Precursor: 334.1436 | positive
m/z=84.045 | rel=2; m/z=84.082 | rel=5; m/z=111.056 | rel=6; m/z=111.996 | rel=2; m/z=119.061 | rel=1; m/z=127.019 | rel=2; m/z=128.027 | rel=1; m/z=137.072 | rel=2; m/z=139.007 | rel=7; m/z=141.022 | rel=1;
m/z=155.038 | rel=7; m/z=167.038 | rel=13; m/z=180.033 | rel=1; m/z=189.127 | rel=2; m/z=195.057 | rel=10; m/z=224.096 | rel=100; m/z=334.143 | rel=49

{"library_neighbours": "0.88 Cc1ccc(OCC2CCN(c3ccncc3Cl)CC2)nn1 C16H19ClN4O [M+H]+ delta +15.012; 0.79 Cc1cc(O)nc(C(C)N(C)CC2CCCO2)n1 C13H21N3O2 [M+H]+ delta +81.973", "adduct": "[M+H]+", "formula": "C16H20ClN5O", "fragments": "224.096 C11H15ClN3+, 167.038 C8H8ClN2+, 155.038 C7H8ClN2+, 139.007 C6H4ClN2+, 111.056 C5H7N2O+", "rdbe": "9", "smiles": "c1(N2CCN(C(C)c3nc(C)cc(O)n3)CC2)ccncc1Cl", "instrument": "Bruker timsTOF Pro 2", "collision_energy": "20/40/60 eV combined", "ccs": "180.8"}
